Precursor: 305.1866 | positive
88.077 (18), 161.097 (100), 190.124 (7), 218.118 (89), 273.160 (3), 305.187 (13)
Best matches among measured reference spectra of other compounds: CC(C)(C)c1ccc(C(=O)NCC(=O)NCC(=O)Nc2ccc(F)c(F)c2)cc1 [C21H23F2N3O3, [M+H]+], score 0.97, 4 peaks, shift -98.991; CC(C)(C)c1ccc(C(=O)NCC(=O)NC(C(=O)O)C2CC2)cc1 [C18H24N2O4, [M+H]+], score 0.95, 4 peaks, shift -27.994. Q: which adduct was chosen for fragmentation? [M+H-CH3OH]+. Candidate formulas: C18H28N2O4 (+1.9 ppm), C21H27F3 (-2.8 ppm), C17H33ClO4 (-3.6 ppm), C16H33FN2S2 (-4.1 ppm), C16H27F3N2O2 (+9.1 ppm); 24 CHNOPSFCl formulas within 10 ppm. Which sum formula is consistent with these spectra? C18H28N2O4. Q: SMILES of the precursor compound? O(C)C(OC)C(C)NC(=O)CNC(=O)c1ccc(C(C)(C)C)cc1. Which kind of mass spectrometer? Bruker timsTOF Pro 2. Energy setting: 20 eV. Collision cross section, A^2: 182.8.
